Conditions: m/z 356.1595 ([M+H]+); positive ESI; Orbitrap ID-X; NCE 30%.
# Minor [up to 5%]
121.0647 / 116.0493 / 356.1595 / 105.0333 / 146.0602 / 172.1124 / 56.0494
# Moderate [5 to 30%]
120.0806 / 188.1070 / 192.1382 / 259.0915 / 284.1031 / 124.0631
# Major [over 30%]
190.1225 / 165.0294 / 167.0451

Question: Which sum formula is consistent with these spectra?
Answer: C19H21N3O4
Question: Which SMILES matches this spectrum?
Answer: Cc1ncc([N+](=O)[O-])cc1C(=O)N1CC(c2ccccc2)OCC1(C)C
